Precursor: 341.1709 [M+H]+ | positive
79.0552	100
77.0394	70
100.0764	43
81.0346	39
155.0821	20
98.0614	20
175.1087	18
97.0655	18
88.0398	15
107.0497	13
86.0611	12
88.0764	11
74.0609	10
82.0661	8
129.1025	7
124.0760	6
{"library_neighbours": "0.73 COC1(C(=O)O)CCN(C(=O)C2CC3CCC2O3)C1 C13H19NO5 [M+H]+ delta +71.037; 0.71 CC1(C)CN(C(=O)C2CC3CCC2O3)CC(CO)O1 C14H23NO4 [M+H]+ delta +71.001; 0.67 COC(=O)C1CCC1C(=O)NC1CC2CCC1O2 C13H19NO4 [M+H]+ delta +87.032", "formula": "C16H24N2O6", "precursor_ion": "C16H25N2O6+", "fragments": "155.0821 C7H11N2O2+; 100.0764 C5H10NO+; 81.0346 C5H5O+; 79.0552 C6H7+; 77.0394 C6H5+", "diagnostic_ions": "100.0764 = methylene-morpholinium", "smiles": "C1C(CN(CC(=O)O)C(C)=O)OCCN1C(=O)C1CC2CCC1O2", "instrument": "Bruker timsTOF Pro 2", "collision_energy": "60 eV", "ccs": "176.3"}
